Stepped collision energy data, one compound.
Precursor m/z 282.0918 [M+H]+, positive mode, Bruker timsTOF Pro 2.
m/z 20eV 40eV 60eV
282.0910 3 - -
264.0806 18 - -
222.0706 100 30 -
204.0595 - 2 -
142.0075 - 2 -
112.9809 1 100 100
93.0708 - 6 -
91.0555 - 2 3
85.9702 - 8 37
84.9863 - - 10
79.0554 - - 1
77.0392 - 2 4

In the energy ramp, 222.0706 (C10H12N3OS+) starts as the base peak and 112.9809 (C3HN2OS+) ends as it.
Fragments	264.0806 C12H14N3O2S+; 222.0706 C10H12N3OS+; 112.9809 C3HN2OS+
Formula	C12H15N3O3S
Smiles	C(C(=O)O)C1CC2(CCC2)CN1C(=O)c1cnsn1
